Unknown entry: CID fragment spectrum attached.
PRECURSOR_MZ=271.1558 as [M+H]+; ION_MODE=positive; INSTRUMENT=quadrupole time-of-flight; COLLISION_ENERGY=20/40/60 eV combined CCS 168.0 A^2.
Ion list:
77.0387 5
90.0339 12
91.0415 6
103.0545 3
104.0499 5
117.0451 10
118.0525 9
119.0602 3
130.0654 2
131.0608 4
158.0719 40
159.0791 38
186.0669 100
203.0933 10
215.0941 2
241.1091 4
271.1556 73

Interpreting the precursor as [M+H]+ gives M = 271.1558 - 1.0073, i.e. 270.1485 Da.
16 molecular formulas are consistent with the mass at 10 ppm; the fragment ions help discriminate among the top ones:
C7H20ClFN8 +0.6 ppm, 51%
C15H18N4O +1.7 ppm, 99%
C8H15FN10 +7.4 ppm, 54%
Note: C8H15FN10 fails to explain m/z 215.0941, but C15H18N4O accounts for it as C11H11N4O+.
In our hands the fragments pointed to C15H18N4O: +1.7 ppm, RDBE 9.
Assign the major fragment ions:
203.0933 C10H11N4O+, loss of C5H8
186.0669 C10H8N3O+, loss of C5H11N
159.0791 C11H11O+, loss of C4H8N4
158.0719 C9H8N3+, loss of C6H11NO
90.0339 C6H4N+, loss of C9H15N3O
Observed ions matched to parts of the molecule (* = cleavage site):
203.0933 *NC(=O)c1ccc(-c2nnc(C)[nH]2)cc1
186.0669 *C(=O)c1ccc(-c2nnc(C)[nH]2)cc1
158.0719 *c1ccc(-c2nnc(C)[nH]2)cc1
We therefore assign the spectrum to Cc1nnc(-c2ccc(C(=O)NC3CC3(C)C)cc2)[nH]1, a compound of formula C15H18N4O.
